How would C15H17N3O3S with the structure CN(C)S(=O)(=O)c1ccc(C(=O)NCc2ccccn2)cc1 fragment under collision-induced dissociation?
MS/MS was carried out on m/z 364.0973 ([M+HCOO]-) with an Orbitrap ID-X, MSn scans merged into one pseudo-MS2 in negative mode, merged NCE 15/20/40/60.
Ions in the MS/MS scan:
INTERMEDIATE (5 to 30%) at m/z 64.9701 184.0435 133.0406.
DOMINANT (over 30%) at m/z 318.0915 141.0015 139.9937 108.0125 44.9977.
